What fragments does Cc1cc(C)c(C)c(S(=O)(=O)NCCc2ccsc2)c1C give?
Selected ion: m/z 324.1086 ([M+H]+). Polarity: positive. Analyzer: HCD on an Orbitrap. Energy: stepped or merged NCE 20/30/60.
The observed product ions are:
STRONG (above 30% of base peak) at m/z 133.1009,111.0260,151.1116,105.0695.
MEDIUM (5-30%) at m/z 91.0538,81.0331,118.0773,131.0850,324.1092,93.0695,156.0276,307.0836.
WEAK (below 5%) at m/z 189.9991,67.0538.
